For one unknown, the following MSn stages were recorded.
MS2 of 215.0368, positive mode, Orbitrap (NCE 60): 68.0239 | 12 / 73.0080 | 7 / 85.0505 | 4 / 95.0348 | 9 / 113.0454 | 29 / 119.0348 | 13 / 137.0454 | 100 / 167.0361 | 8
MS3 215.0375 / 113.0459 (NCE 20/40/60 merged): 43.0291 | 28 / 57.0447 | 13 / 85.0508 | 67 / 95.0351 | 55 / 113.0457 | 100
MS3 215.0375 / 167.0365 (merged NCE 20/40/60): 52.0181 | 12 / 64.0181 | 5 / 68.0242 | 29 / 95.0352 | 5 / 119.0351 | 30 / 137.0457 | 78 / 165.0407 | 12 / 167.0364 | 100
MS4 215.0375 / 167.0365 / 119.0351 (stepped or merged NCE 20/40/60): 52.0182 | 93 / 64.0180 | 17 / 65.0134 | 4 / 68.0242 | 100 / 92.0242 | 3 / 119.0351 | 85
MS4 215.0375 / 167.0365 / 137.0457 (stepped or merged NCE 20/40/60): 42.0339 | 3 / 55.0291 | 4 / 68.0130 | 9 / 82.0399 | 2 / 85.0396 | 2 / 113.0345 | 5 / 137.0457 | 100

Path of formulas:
C7H5F2N4O2+, minus CHFO gives C6H4FN4O+, minus CHFO gives C5H3N4+
Q: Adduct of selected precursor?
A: [M+H]+
Q: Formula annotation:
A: C7H4F2N4O2
Q: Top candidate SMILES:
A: O=C(O)c1cnc2ncnn2c1C(F)F
